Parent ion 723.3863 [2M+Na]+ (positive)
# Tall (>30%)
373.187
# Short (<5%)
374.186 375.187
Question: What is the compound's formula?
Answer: C22H26N2O2
Question: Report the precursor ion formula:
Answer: C44H52N4NaO4+
Question: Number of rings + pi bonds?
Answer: 11
Question: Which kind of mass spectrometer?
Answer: Bruker timsTOF Pro 2
Question: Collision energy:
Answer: 20 eV
Question: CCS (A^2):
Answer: 273.9
